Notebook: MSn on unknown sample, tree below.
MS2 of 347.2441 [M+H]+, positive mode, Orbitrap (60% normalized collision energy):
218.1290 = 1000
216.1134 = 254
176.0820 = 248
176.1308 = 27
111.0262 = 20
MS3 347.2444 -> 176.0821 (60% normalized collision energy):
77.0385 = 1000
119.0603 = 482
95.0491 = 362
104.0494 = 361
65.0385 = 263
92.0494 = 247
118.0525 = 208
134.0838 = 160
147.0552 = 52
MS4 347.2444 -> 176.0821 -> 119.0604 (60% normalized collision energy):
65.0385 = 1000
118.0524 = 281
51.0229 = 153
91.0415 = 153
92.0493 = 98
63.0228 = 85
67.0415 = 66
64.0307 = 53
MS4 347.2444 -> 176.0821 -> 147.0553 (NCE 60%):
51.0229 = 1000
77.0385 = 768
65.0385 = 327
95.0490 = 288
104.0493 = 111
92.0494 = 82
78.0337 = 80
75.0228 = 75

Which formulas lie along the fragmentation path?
C19H31N4O2+ -(C10H21NO)-> C9H10N3O+ -(C2H3NO)-> C7H7N2+
C19H31N4O2+ -(C10H21NO)-> C9H10N3O+ -(CH3N)-> C8H7N2O+
1. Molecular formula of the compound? C19H30N4O2
2. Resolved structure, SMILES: CCC1(C)CN(C(=O)NCc2cc(C)nc(N3CCCC3)c2)CCO1
